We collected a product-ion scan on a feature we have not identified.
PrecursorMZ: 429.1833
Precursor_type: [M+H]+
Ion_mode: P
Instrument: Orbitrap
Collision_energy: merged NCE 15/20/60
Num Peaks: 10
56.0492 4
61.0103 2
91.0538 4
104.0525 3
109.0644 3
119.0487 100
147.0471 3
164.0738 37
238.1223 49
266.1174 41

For [M+H]+ the neutral molecule weighs 429.1833 - 1.0073 = 428.1760.
My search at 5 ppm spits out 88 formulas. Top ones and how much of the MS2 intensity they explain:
C17H29N6O3PS +0.2 ppm, 83%
C16H25FN8O3S +1.4 ppm, 100%
C23H28N2O4S -2.2 ppm, 100%
Tie-break: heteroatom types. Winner C23H28N2O4S (-2.2 ppm, RDBE 11); runner-up C16H25FN8O3S needs more element kinds.
Can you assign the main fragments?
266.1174 C17H16NO2+, loss of C6H13NO2S
238.1223 C16H16NO+, loss of C7H13NO3S
164.0738 C6H14NO2S+, loss of C17H15NO2
119.0487 C8H7O+, loss of C15H22N2O3S
91.0538 C7H7+, loss of C16H22N2O4S; benzyl/tropylium
Each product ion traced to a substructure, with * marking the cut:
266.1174 *C(=O)C(Cc1ccccc1)NC(=O)c1ccc(C)cc1
238.1223 *C(Cc1ccccc1)NC(=O)c1ccc(C)cc1
164.0738 *NC(CCSC)C(=O)OC
119.0487 *C(=O)c1ccc(C)cc1
The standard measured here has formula C23H28N2O4S and structure COC(=O)C(CCSC)NC(=O)C(Cc1ccccc1)NC(=O)c1ccc(C)cc1.
